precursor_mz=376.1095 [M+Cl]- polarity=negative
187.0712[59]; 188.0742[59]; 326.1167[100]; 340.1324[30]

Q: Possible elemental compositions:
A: C18H19F4NO (-0.5 ppm), C15H23N3O4S (-2.4 ppm), C13H17F2N7O2 (-3.2 ppm), C14H26F2NO2PS (+3.2 ppm); 27 CHNOPSFCl formulas within 5 ppm
Q: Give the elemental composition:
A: C15H23N3O4S
Q: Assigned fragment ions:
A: 340.1324 C15H22N3O4S-; 326.1167 C14H20N3O4S-
Q: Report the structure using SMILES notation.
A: CCN1CCCC1CNC(=O)c1cc(S(N)(=O)=O)ccc1OC
Q: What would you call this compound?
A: Levosulpiride
Q: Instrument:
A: Orbitrap ID-X
Q: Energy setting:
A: 20% (normalized)
